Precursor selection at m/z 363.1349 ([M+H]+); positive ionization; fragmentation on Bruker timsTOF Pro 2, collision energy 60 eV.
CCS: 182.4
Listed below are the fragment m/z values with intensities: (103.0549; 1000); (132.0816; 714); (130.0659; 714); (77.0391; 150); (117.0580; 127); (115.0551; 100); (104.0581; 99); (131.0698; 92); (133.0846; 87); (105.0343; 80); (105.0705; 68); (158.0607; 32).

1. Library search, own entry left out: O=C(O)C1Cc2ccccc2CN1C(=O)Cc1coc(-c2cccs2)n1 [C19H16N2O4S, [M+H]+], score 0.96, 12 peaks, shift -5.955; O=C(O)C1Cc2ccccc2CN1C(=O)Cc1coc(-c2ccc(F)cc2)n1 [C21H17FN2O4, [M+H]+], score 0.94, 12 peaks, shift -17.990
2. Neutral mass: 362.1267
3. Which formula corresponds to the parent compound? C21H18N2O4
4. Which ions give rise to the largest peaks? 158.0607 C10H8NO+; 132.0816 C9H10N+; 130.0659 C9H8N+; 117.0580 C8H7N+; 115.0551 C9H7+; 105.0705 C8H9+; 103.0549 C8H7+; 77.0391 C6H5+
5. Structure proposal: C(=O)(O)C1Cc2ccccc2CN1C(=O)Cc1coc(-c2ccccc2)n1
